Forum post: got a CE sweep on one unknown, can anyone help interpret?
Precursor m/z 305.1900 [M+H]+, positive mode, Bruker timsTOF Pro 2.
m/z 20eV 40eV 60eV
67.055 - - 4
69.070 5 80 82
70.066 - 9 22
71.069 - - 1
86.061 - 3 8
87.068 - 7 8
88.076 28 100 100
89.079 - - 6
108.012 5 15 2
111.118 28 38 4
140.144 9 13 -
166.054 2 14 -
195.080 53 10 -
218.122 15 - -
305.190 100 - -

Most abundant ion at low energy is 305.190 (C14H29N2O3S+); at high energy it is 88.076 (C4H10NO+).
{"formula": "C14H28N2O3S", "smiles": "CC1CCCC(NCCS(=O)(=O)N2CCOCC2)C1C"}
